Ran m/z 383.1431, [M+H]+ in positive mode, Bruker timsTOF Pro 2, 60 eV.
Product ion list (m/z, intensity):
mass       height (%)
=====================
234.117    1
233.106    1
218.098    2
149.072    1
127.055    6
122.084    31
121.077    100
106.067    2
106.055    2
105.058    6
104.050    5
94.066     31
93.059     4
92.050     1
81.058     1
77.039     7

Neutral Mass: 382.1351
Precursor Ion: C21H23N2O3S+
Diagnostic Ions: 77.039 = phenyl
Formula: C21H22N2O3S
Groups: amide; aniline nitrogen; sulfonamide; benzene ring
Smiles: CCCC(=O)Nc1cccc(NS(=O)(=O)c2ccc3ccccc3c2)c1C
Name: N-[2-methyl-3-(naphthalene-2-sulfonamido)phenyl]butanamide
